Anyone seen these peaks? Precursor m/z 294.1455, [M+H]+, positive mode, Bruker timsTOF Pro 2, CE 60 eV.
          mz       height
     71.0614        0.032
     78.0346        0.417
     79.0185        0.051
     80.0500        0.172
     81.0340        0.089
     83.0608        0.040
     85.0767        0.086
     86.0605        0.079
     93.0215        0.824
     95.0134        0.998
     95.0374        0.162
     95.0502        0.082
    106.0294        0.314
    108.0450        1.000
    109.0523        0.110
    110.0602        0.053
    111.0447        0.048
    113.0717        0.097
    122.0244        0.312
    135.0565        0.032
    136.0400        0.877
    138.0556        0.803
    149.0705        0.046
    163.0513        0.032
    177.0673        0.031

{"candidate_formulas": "C14H19N3O4 (+2.3 ppm), C13H24ClNO4 (-4.0 ppm), C12H24FN3S2 (-4.6 ppm), C9H20ClN7O2 (+5.2 ppm); 20 CHNOPSFCl formulas within 10 ppm", "formula": "C14H19N3O4", "fragments": "136.0400 C7H6NO2+; 108.0450 C6H6NO+; 95.0134 C5H3O2+", "smiles": "CCOC(=O)N1CCN(C(=O)c2ccc(OC)nc2)CC1"}
